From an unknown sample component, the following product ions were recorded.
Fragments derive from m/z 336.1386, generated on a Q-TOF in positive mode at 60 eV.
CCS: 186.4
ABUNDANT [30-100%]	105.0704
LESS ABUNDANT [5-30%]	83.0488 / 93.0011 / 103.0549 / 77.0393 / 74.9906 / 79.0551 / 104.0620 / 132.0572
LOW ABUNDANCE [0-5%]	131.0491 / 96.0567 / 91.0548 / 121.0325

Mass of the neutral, [M+H]+ basis: 336.1386 - 1.0073 = 335.1313 Da
formula_candidates=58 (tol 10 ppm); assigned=C16H21N3O3S; error=+2.9 ppm; rdbe=8
Can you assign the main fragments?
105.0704 C8H9+, loss of C8H13N3O3S
104.0620 C8H8+, loss of C8H14N3O3S
103.0549 C8H7+, loss of C8H15N3O3S
93.0011 C2H5O2S+, loss of C14H17N3O
79.0551 C6H7+, loss of C10H15N3O3S
77.0393 C6H5+, loss of C10H17N3O3S; phenyl
74.9906 C2H3OS+, loss of C14H19N3O2
Taken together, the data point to N-{1-[2-(ethanesulfonyl)ethyl]-1H-pyrazol-4-yl}-2-(2-methylphenyl)acetamide (C16H21N3O3S; CCS(=O)(=O)CCn1cc(NC(=O)Cc2ccccc2C)cn1).
